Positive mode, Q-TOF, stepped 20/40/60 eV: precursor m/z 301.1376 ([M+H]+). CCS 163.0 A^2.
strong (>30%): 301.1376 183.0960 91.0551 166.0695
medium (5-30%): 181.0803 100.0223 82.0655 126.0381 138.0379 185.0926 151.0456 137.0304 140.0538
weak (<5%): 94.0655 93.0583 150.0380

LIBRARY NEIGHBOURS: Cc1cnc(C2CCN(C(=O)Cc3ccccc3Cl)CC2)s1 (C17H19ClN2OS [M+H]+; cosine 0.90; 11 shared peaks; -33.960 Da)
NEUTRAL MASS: 300.1296
FORMULA: C17H20N2OS
DIAGNOSTIC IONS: 91.0551 = benzyl/tropylium
GROUPS: amide; benzene ring; piperidine; thiazole
SMILES: Cc1csc(C2CCN(C(=O)Cc3ccccc3)CC2)n1
